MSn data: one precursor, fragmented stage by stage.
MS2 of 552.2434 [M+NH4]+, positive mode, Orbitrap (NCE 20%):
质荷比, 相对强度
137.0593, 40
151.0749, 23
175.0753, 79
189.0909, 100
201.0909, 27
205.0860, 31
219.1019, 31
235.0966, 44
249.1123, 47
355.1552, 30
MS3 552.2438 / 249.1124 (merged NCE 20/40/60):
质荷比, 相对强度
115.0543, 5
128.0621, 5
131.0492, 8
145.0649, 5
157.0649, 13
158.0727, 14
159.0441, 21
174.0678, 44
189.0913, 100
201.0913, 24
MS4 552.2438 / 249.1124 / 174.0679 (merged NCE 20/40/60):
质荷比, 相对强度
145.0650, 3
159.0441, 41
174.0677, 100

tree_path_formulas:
C27H38NO11+, minus C13H21NO7 gives C14H17O4+, minus C3H7O2 gives C11H10O2+
Which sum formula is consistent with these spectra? C27H34O11. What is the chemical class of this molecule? Lignans, neolignans and related compounds / Lignan glycosides. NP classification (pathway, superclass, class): Shikimates and Phenylpropanoids > Lignans > Furofuranoid lignans. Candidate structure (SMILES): COc1ccc(C2OCC3C(c4ccc(OC5OC(CO)C(O)C(O)C5O)c(OC)c4)OCC23)cc1OC. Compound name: Phillyrin.
